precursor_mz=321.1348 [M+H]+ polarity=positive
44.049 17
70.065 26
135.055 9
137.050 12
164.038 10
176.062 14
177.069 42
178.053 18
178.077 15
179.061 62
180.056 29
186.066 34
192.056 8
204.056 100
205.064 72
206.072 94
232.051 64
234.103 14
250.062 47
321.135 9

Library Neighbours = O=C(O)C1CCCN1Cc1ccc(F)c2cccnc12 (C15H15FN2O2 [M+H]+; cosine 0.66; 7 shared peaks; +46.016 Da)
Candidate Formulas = C11H22F2O8 (-2.3 ppm), C10H20N6O4S (+2.7 ppm), C15H17FN4O3 (-3.0 ppm), C14H25Cl2F3 (-3.2 ppm), C7H19ClF2N8O2 (-3.8 ppm); 26 CHNOPSFCl formulas within 5 ppm
Formula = C15H17FN4O3
Precursor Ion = C15H18FN4O3+
Fragments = 232.051 C11H7FN3O2+; 206.072 C10H9FN3O+; 204.056 C10H7FN3O+; 186.066 C10H8N3O+; 179.061 C9H8FN2O+; 178.053 C9H7FN2O+; 70.065 C4H8N+; 44.049 C2H6N+
Class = Diazanaphthalenes / Naphthyridines
Smiles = CCn1cc(C(=O)O)c(=O)c2cc(F)c(N3CCNCC3)nc21
Name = enoxacin
Instrument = Orbitrap ID-X
Collision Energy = NCE 60%
